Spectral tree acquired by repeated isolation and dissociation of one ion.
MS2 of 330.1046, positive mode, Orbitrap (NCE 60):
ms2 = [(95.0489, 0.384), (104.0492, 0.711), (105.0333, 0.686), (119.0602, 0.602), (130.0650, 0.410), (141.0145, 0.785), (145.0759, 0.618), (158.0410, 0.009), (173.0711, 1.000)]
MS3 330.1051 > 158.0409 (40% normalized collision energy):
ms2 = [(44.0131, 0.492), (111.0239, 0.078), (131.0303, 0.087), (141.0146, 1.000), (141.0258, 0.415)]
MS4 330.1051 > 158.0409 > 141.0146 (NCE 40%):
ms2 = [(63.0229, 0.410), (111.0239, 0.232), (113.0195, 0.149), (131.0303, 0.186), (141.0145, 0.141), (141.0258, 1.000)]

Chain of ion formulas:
C17H14F2N3O2+ -(C10H8N2O)-> C7H6F2NO+ -(H3N)-> C7H3F2O+
The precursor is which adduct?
[M+H]+
Which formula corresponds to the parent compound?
C17H13F2N3O2
Which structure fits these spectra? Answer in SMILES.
O=C(NCCc1nnc(-c2ccccc2)o1)c1ccc(F)c(F)c1
